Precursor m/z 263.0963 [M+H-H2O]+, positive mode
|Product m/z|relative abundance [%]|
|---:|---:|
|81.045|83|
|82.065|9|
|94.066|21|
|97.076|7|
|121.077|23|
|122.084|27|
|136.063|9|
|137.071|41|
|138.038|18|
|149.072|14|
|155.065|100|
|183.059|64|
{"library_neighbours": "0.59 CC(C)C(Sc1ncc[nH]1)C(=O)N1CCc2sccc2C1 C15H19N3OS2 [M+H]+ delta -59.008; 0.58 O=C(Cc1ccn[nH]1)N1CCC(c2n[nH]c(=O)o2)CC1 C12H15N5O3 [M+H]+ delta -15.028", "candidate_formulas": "C12H16N4O2S (+0.7 ppm), C7H11F3N8O (-4.3 ppm), C7H16F4N4OS (+5.3 ppm), C14H14F2N2O2 (-9.8 ppm); 29 CHNOPSFCl formulas within 10 ppm", "formula": "C12H16N4O2S", "smiles": "CC12CCC(=O)N1C(C(=O)NCc1cc[nH]n1)CS2", "instrument": "Bruker timsTOF Pro 2", "collision_energy": "40 eV", "ccs": "152.9"}
